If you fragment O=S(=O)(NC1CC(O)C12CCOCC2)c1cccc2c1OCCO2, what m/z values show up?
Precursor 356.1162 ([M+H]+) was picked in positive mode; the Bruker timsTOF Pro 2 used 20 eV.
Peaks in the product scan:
93.070 5 C7H9+
95.086 4 C7H11+
123.081 10 C8H11O+
135.044 6 C8H7O2+
199.007 100 C8H7O4S+
201.001 5
216.033 27 C8H10NO4S+
356.118 5 C16H22NO6S+
Ion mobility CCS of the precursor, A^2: 175.5
